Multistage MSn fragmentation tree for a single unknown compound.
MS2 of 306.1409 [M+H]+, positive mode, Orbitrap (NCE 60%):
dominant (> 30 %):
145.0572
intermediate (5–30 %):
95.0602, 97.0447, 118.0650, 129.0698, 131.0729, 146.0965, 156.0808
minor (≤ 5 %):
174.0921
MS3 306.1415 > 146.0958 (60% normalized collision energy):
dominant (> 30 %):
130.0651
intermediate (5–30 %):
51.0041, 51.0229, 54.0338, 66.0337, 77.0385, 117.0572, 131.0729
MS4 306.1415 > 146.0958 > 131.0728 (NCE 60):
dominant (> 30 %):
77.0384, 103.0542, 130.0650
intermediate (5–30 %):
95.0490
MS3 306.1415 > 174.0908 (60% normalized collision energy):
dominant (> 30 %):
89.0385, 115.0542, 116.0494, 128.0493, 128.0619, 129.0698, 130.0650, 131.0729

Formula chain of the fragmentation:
C16H18F2N3O+ -(C6H6F2N2O)-> C10H12N+ -(CH3)-> C9H9N+
C16H18F2N3O+ -(C5H6F2N2)-> C11H12NO+
1. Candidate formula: C16H17F2N3O
2. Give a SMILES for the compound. Cc1cc(C(F)F)nn1CC(=O)N1c2ccccc2CC1C
